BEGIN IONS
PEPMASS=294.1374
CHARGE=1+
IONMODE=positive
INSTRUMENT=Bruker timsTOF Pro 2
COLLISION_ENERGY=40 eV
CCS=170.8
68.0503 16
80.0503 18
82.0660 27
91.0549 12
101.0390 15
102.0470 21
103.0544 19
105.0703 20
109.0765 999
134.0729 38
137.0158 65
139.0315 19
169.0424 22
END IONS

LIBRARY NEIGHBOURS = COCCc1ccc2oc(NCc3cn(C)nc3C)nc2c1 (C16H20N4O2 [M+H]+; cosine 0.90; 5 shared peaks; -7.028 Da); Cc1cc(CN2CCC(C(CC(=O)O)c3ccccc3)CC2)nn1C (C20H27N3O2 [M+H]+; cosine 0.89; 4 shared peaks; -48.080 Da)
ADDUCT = [M+H]+
NEUTRAL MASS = 293.1295
CANDIDATE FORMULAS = C12H23NO5S (+1.5 ppm), C15H20ClN3O (+2.2 ppm), C13H25ClNO2P (-3.5 ppm), C11H24N3O2PS (-8.7 ppm); 24 CHNOPSFCl formulas within 10 ppm
FORMULA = C15H20ClN3O
RDBE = 7
SMILES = COCC(NCc1nn(C)cc1C)c1ccc(Cl)cc1
